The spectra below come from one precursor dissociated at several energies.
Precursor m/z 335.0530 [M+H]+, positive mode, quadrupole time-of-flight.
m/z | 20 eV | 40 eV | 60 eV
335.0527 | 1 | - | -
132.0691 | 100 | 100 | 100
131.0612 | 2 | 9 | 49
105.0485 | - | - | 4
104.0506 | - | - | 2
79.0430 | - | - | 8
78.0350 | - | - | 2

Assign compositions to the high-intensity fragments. 132.0691 C8H8N2+; 131.0612 C8H7N2+. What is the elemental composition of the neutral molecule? C15H14N2O3S2. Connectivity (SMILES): CS(=O)(=O)c1ccc(S(=O)Cc2cn3ccccc3n2)cc1.
